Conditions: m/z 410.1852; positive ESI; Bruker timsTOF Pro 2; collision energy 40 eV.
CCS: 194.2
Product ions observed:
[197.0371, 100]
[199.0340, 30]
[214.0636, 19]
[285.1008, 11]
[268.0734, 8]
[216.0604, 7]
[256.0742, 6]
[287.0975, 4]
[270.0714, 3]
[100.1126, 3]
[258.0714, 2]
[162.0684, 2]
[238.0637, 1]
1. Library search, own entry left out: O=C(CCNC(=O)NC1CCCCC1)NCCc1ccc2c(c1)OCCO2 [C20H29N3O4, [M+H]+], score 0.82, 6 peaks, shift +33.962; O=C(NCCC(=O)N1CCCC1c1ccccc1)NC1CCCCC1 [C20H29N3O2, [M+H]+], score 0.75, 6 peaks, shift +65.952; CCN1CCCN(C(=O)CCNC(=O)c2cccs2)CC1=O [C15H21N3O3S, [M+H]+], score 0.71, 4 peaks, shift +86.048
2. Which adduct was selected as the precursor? [M+H]+
3. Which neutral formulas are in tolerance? C16H21F2N9O2 (-1.7 ppm), C20H28ClN3O4 (+2.7 ppm), C18H30ClF2N3OS (+3.2 ppm), C24H28NO3P (-6.7 ppm), C19H25F2N5OS (+7.7 ppm); 106 CHNOPSFCl formulas within 10 ppm
4. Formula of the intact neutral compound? C20H28ClN3O4
5. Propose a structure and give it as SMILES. O=C(CCNC(=O)NC1CCCCC1)NCCc1cc(Cl)c2c(c1)OCCO2
